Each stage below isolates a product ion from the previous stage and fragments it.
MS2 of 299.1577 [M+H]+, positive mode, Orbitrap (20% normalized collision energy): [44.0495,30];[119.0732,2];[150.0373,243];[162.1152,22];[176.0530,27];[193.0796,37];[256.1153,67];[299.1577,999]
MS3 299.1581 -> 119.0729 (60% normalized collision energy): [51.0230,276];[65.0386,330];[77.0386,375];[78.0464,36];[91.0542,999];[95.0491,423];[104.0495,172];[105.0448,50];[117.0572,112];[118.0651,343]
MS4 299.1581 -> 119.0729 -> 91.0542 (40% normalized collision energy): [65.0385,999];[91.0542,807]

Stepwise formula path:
C18H23N2S+ -(C10H14NS)-> C8H9N+ -(CH2N)-> C7H7+
Q: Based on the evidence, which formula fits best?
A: C18H22N2S
Q: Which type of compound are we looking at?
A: Organoheterocyclic compounds > Diazinanes > Piperazines
Q: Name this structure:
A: Vortioxetine
Q: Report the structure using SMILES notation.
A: Cc1ccc(Sc2ccccc2N2CCNCC2)c(C)c1
